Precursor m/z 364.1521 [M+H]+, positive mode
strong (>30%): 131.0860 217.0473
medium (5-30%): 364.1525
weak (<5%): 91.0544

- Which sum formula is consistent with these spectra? C20H20F3NO2
- Formula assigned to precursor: C20H21F3NO2+
- Product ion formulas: 217.0473 C10H8F3O2+, 131.0860 C10H11+, 91.0544 C7H7+
- Indicative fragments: 91.0544 = benzyl/tropylium
- Give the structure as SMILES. O=C(NC(c1ccccc1)C1CC1)c1ccc(COCC(F)(F)F)cc1
- Which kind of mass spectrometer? Bruker timsTOF Pro 2
- CE: 20 eV
- Collision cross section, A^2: 190.6
